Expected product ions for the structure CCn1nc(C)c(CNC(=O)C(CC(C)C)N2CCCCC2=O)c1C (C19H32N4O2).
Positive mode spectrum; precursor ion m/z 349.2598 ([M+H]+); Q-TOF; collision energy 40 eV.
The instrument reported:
strong (>30%): 137.108 [C8H13N2+]
medium (5-30%): 168.139 [C10H18NO+] 112.076 [C6H10NO+] 109.076 [C6H9N2+]
weak (<5%): 125.107 [C7H13N2+] 84.081 [C5H10N+]
Collision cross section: 186.8
